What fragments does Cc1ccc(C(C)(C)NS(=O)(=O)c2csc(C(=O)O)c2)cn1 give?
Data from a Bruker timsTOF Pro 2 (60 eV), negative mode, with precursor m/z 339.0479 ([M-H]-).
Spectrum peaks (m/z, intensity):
| m/z (Th) | I | annotation |
| ---: | ---: | ---: |
| 77.965 | 634 | NO2S- |
| 78.974 | 33 | HNO2S- |
| 80.978 | 28 |  |
| 82.995 | 999 | C4H3S- |
| 92.049 | 301 | C6H6N- |
| 96.998 | 344 |  |
| 98.006 | 171 |  |
| 114.001 | 42 |  |
| 123.015 | 34 |  |
| 146.958 | 258 | C4H3O2S2- |
| 161.968 | 887 | C4H4NO2S2- |
| 162.968 | 36 |  |
| 279.027 | 38 | C12H11N2O2S2- |
Ion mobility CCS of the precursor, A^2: 186.1
